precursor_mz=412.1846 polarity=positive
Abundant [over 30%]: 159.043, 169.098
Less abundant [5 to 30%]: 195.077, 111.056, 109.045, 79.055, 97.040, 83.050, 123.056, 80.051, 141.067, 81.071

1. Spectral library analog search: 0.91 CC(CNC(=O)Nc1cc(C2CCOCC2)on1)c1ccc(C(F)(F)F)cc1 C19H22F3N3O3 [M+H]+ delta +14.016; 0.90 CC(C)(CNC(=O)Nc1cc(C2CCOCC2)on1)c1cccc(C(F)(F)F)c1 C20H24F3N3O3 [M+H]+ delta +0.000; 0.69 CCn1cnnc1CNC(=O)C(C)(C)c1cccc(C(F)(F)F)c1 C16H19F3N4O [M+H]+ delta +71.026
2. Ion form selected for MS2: [M+H]+
3. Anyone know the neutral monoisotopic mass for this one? 411.1770
4. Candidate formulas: C20H24F3N3O3 (+0.8 ppm), C23H23F2N3O2 (+3.6 ppm), C15H30F4NO5P (-6.0 ppm), C14H29ClF3N3O5 (+6.2 ppm), C22H31ClFNOS (-6.2 ppm); 113 CHNOPSFCl formulas within 10 ppm
5. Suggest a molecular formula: C20H24F3N3O3
6. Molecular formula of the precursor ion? C20H25F3N3O3+
7. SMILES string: CC(C)(CNC(=O)Nc1cc(C2CCOCC2)on1)c1ccc(C(F)(F)F)cc1
8. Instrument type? Bruker timsTOF Pro 2
9. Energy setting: 60 eV
10. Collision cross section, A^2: 191.6
